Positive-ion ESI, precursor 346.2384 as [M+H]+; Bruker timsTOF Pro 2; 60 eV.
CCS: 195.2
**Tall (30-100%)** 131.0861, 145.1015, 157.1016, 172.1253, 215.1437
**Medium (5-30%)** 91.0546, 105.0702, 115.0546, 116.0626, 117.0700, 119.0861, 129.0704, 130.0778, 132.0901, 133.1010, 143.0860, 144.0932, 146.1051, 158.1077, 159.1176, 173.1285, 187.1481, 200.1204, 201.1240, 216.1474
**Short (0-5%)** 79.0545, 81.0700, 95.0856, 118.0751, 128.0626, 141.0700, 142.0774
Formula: C21H31NO3
Smiles: CC1(C)CCC(C)(C)c2cc(C(=O)NCC3(O)CCOCC3)ccc21
